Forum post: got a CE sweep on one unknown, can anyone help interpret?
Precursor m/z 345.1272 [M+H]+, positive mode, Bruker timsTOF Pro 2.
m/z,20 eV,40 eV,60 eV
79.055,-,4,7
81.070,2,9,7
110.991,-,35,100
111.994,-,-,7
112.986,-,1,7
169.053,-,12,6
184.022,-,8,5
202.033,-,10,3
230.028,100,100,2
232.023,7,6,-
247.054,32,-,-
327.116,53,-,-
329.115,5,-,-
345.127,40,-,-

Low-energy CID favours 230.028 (C12H8NO2S+), whereas high-energy CID favours 110.991 (C5H3OS+).
1. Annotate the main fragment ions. 327.116 C18H19N2O2S+; 247.054 C12H11N2O2S+; 230.028 C12H8NO2S+; 202.033 C11H8NOS+; 169.053 C11H7NO+; 110.991 C5H3OS+
2. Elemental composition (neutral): C18H20N2O3S
3. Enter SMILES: O=C(NC1CCC(O)CC1)c1cccc(NC(=O)c2cccs2)c1
